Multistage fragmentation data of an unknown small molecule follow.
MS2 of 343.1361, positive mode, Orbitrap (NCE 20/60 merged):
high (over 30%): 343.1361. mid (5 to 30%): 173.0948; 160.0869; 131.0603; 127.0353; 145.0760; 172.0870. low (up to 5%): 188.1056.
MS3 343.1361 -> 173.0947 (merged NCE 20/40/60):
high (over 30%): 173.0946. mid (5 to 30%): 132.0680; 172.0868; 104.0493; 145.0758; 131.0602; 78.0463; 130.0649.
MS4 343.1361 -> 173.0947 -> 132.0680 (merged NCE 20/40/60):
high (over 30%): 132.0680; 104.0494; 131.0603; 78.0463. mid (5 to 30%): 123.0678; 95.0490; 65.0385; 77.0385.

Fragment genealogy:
C18H17F2N4O+ -(C8H6F2NO)-> C10H11N3+ -(C2H3N)-> C8H8N2+
Question: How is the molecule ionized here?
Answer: [M+H]+
Question: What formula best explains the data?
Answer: C18H16F2N4O
Question: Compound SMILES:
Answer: O=C(Cc1ccc(F)cc1F)NCc1ccnc(-c2cnn(C)c2)c1
